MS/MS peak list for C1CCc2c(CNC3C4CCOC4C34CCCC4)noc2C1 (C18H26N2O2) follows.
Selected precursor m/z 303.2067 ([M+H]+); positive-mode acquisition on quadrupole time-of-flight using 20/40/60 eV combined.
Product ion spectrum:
67.0553: 0.04 | 77.0396: 0.09 | 79.0552: 0.21 | 81.0709: 0.16 | 83.0502: 0.31 | 91.0549: 0.18 |
93.0705: 0.08 | 95.0861: 0.06 | 105.0705: 0.15 | 107.0861: 0.11 | 109.0655: 0.05 | 133.1018: 0.08 |
151.1126: 0.65 | 153.1030: 0.29 | 233.1655: 0.04 | 303.2076: 1.00
